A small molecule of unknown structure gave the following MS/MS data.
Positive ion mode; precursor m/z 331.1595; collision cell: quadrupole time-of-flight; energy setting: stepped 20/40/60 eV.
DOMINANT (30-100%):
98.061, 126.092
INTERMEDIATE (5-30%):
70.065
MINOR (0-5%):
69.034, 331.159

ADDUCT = [M+H]+
FORMULA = C17H22N4OS
SMILES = Cc1ccc(-c2nnc(SCCCN3CCCC3=O)n2C)cc1
